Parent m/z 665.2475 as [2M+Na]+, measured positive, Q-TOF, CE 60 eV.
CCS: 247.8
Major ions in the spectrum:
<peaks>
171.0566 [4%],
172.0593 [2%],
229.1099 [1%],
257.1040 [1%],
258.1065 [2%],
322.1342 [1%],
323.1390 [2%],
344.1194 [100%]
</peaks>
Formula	C16H17F2N3O2
Smiles	O=C(c1ccn(-c2ccccc2)n1)N1CCC(O)(C(F)F)CC1
